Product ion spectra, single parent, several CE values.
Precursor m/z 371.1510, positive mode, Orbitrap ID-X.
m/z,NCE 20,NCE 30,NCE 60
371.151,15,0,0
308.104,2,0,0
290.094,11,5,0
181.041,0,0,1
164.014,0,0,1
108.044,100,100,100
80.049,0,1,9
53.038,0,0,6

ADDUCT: [M+H]+
FORMULA: C19H19FN4O3
SMILES: Cn1cccc1C(=O)N1CCC(n2c(=O)[nH]c3ccc(F)cc3c2=O)CC1
